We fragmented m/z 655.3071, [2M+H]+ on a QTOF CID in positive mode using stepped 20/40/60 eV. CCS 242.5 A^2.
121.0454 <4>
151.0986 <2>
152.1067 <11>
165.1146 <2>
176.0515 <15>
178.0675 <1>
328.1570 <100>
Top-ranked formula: C17H18FN5O
Give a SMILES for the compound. CCc1nnc2n1CCN(Cc1ncc(-c3ccc(F)cc3)o1)C2
